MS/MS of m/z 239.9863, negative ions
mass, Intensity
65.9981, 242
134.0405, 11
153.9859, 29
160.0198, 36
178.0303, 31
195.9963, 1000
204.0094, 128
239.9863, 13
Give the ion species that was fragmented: [M-H]-
Formula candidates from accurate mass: C13H4ClNO2 (+2.2 ppm), C10H5ClFNO3 (-2.6 ppm), C12H4NO3P (+2.9 ppm); 11 CHNOPSFCl formulas within 5 ppm
Formula: C10H5ClFNO3
Major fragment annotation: 204.0094 C10H3FNO3-; 195.9963 C9H4ClFNO-; 160.0198 C9H3FNO-; 65.9981 C3NO-
Which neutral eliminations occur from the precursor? ClH (hydrogen chloride) to 204.0094, CO2 (carbon dioxide) to 195.9963
Which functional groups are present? carboxylic acid; benzene ring; aryl fluoride; aryl chloride
SMILES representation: c1(-c2ccc(F)cc2Cl)oncc1C(=O)O
Instrument: Orbitrap ID-X
CE: NCE 20
